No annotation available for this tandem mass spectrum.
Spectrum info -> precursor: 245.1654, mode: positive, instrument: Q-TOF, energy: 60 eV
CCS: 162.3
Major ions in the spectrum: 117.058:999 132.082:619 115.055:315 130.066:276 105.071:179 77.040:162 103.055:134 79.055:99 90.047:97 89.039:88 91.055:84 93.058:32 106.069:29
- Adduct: [M+H]+
- Precursor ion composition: C15H21N2O+
- Annotate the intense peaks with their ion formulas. 132.082 C9H10N+; 130.066 C9H8N+; 117.058 C8H7N+; 115.055 C9H7+; 105.071 C8H9+; 103.055 C8H7+; 79.055 C6H7+; 77.040 C6H5+
- m/z 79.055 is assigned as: C6H7+
- Proposed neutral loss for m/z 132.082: C6H11NO
- Key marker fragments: 91.055 = benzyl/tropylium, 77.040 = phenyl
- Assigned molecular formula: C15H20N2O
- Unsaturation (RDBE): 7
- SMILES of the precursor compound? O=C(CN1CCc2ccccc21)NC1CCCC1
- Assigned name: N-cyclopentyl-2-(2,3-dihydro-1H-indol-1-yl)acetamide
